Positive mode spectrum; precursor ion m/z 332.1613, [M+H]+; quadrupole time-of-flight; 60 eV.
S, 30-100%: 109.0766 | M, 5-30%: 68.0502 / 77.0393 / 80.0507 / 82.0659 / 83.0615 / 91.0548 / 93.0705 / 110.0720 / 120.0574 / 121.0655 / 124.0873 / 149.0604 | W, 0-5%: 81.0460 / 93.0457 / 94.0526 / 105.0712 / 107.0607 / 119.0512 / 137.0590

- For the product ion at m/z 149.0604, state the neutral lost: C8H13N3O2
- From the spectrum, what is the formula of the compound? C17H21N3O4
- What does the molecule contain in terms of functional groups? carboxylic acid; amide; benzene ring; pyrazole
- Elucidated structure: Cc1cc(C(=O)NC(C)c2cnn(C)c2)cc(C)c1OCC(=O)O
